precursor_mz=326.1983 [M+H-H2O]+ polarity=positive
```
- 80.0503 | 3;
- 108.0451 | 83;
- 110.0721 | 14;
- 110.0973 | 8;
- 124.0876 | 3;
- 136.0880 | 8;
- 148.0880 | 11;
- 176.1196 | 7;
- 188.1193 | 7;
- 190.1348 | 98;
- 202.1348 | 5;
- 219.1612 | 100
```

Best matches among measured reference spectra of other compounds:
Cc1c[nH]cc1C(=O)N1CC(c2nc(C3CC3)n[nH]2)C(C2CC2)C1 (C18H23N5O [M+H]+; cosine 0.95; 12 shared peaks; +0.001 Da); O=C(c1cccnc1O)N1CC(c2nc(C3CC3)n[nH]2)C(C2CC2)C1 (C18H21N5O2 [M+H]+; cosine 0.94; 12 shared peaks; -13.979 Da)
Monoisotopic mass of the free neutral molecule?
343.2008
Which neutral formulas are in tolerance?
C10H27ClFN9O (+1.4 ppm), C18H25N5O2 (+2.2 ppm), C13H31FN3O4P (-5.9 ppm); 28 CHNOPSFCl formulas within 10 ppm
Proposed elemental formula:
C18H25N5O2
Proposed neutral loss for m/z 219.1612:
C6H5NO
Identify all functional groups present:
amide, lactam, pyrimidine
What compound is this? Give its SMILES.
Cc1cc(N2CC(N3CC(C(=O)N(C)C)CC3=O)C2)nc(C2CC2)n1
Instrument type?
Bruker timsTOF Pro 2
Energy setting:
40 eV
CCS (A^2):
178.5
